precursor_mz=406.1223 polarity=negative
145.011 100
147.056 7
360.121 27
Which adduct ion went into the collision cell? [M+HCOO]-. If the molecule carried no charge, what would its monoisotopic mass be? 361.1238. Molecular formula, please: C18H17F2N3O3. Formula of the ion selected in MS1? C19H18F2N3O5-. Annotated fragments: 147.056 C8H7N2O-; 145.011 C6H3F2O2-. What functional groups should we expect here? urea, benzene ring, pyridine, pyrrolidine, aryl fluoride. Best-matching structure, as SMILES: Cc1cnccc1CNC(=O)N1CC2Oc3c(F)ccc(F)c3OC2C1. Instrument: Bruker timsTOF Pro 2. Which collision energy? 20 eV. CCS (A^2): 196.8.
